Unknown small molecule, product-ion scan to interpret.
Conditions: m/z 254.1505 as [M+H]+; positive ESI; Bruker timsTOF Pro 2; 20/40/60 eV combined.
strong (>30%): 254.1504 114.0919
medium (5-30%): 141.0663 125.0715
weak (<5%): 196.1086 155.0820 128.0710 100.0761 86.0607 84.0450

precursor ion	C12H20N3O3+
formula	C12H19N3O3
smiles	CC1COCCN1Cc1cc(=O)n(C)c(=O)n1C
name	1,3-dimethyl-6-{[(3R)-3-methylmorpholin-4-yl]methyl}-1,2,3,4-tetrahydropyrimidine-2,4-dione
